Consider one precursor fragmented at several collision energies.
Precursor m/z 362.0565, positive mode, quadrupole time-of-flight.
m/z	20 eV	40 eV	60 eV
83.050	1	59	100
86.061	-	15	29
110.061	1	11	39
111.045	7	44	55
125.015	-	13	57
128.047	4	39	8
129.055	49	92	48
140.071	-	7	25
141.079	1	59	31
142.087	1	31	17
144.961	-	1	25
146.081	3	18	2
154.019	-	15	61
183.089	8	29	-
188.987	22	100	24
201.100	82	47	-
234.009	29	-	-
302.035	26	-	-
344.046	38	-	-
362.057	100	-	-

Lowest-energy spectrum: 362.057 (C15H18Cl2NO5+) on top. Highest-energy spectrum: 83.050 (C5H7O+) on top.
Adduct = [M+H]+
Fragments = 344.046 C15H16Cl2NO4+; 302.035 C13H14Cl2NO3+; 234.009 C9H10Cl2NO2+; 201.100 C9H15NO4+; 188.987 C8H7Cl2O+; 183.089 C9H13NO3+; 146.081 C6H12NO3+; 144.961 C6H3Cl2+
Formula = C15H17Cl2NO5
Smiles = c1cc(Cl)cc(Cl)c1OC(C)C(=O)NC1(CC(=O)O)CCOC1
Name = 2-{3-[2-(2,4-dichlorophenoxy)propanamido]oxolan-3-yl}acetic acid
